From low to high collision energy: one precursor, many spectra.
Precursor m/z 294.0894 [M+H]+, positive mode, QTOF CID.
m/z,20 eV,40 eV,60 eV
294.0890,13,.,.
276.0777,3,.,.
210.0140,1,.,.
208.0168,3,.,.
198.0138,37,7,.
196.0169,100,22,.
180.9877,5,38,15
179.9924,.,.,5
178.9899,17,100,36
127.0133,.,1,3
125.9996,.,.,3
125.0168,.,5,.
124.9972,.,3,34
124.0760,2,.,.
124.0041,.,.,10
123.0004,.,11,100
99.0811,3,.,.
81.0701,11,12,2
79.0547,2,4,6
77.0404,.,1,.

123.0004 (C7H4Cl+) becomes the base peak at high energy, while 196.0169 (C9H7ClNO2+) holds that role at low energy.
Formula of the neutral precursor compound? C15H16ClNO3. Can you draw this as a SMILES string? CC(CO)(NC(=O)c1oc2ccccc2c1Cl)C1CC1.
